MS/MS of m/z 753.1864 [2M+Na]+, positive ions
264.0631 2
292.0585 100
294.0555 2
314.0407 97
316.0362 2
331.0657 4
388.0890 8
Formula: C15H19N5O2S2
Smiles: CNC(=O)NC(=O)CSc1nc(N)c2c3c(sc2n1)CC(C)CC3
Instrument: Bruker timsTOF Pro 2
Collision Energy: 60 eV
Ccs: 274.6
